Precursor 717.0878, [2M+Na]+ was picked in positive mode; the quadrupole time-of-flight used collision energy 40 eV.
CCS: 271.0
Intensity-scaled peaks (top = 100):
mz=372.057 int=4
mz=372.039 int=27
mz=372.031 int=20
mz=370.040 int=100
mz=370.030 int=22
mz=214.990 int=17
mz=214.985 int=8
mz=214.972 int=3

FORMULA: C16H14ClN3O2S
SMILES: c1(N(C)C(=O)c2cc(C#N)c(SC)[nH]c2=O)ccc(C)c(Cl)c1
